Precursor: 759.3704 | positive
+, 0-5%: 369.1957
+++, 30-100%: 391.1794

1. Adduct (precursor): [2M+Na]+
2. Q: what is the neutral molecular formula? C22H25FN2O2
3. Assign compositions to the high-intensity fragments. 391.1794 C22H25FN2NaO2+
4. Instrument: Bruker timsTOF Pro 2
5. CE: 20 eV
6. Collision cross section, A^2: 258.5
